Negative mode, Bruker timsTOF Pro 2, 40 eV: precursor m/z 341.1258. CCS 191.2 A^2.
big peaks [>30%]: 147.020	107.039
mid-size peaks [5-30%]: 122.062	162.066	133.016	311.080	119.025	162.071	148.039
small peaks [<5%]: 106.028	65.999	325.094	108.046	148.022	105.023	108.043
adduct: [M-H]-
candidate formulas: C17H18N4O4 (+0.8 ppm), C11H24Cl2N6O2 (-2.1 ppm), C12H19ClN8O2 (+3.3 ppm), C11H27N4O2PS2 (+5.2 ppm), C13H24ClFN2O5 (-7.9 ppm); 67 CHNOPSFCl formulas within 10 ppm
formula: C17H18N4O4
fragments: 311.080 C15H11N4O4-; 162.066 C8H8N3O-; 122.062 C7H8NO-
smiles: COc1cc(CNc2nc(-c3ccc(OC)c(OC)c3)no2)ccn1
